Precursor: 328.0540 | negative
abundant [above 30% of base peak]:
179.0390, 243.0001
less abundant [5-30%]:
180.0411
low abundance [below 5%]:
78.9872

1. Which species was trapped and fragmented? [M-H]-
2. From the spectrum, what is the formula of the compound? C13H16ClN3O3S
3. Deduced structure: CC(C)NC(=O)CS(=O)(=O)Cc1cn2cc(Cl)ccc2n1
4. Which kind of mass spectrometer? Bruker timsTOF Pro 2
5. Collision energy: 20 eV
6. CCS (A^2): 173.6
